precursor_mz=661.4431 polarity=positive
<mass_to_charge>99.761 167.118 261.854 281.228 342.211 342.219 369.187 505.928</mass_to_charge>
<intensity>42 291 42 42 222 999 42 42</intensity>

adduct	[2M+Na]+
formula	C18H29N3O2
smiles	CN(CCN1CCOCC1)C(=O)NCCc1cc(C)cc(C)c1
instrument	Bruker timsTOF Pro 2
collision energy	40 eV
ccs	254.7
